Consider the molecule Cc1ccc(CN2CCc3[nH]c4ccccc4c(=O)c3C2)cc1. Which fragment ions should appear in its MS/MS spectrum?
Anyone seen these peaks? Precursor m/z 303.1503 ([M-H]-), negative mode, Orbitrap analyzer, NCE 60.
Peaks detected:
197.0711[100] [C12H9N2O-]
170.0603[56] [C11H8NO-]
142.0654[7] [C10H8N-]
182.0603[5] [C12H8NO-]
195.0555[3]
171.0681[2] [C11H9NO-]
